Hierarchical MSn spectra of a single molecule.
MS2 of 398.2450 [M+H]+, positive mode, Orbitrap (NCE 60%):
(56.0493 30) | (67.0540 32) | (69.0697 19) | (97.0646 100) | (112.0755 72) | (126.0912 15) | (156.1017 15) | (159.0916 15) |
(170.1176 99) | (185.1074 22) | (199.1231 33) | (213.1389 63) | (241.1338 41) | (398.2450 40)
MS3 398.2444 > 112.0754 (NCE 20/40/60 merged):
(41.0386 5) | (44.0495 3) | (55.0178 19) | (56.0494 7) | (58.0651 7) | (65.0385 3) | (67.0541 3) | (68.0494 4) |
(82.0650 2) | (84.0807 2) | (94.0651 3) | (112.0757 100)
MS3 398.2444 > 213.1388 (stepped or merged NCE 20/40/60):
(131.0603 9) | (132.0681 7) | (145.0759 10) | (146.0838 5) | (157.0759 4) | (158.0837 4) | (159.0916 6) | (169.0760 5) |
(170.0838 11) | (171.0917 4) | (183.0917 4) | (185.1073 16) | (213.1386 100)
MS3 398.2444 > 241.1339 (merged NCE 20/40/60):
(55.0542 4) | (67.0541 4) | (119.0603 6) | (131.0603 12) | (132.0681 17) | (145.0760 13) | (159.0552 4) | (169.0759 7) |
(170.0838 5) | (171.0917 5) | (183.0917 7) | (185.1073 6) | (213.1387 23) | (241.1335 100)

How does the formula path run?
C23H32N3O3+ -(C17H22N2O2)-> C6H10NO+
C23H32N3O3+ -(C9H15NO3)-> C14H17N2+
C23H32N3O3+ -(C8H15NO2)-> C15H17N2O+
Formula: C23H31N3O3
Smiles: O=C(Cn1c(C2CCCCC2)nc2ccccc21)N1CCOC2(CCOCC2)C1
